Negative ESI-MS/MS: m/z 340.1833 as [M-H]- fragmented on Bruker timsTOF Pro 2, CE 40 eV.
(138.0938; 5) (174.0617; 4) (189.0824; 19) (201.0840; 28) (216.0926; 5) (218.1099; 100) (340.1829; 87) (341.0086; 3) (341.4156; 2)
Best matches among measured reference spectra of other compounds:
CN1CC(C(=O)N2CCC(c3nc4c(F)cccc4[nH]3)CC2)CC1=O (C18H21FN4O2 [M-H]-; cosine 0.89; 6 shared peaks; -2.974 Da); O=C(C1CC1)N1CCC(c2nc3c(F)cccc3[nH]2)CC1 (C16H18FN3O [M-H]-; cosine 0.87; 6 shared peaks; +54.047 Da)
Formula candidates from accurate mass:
C20H24FN3O (+0.7 ppm), C17H25F2N3O2 (-2.7 ppm), C15H30F2NO3P (-7.5 ppm); 30 CHNOPSFCl formulas within 10 ppm
Based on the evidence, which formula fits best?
C20H24FN3O
What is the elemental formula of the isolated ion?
C20H23FN3O-
Assign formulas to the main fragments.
218.1099 C12H13FN3-, 201.0840 C12H10FN2-, 189.0824 C11H10FN2-
Which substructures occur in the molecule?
amide; benzene ring; piperidine; imidazole; aryl fluoride
Compound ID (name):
2-(1-{bicyclo[4.1.0]heptane-7-carbonyl}piperidin-4-yl)-4-fluoro-1H-1,3-benzodiazole
Structural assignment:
O=C(C1C2CCCCC21)N1CCC(c2nc3c(F)cccc3[nH]2)CC1
